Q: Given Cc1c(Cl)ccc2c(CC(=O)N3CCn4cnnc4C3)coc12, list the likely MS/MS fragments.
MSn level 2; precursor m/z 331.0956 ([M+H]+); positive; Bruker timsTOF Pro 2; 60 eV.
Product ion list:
short [0-5%]: 89.0380 96.0556 123.0669 125.0145 144.0572 149.0151. medium [5-30%]: 70.0399 125.0822 151.0314. tall [30-100%]: 82.0400 115.0544 116.0621 179.0263.
Ion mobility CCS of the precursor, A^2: 167.0
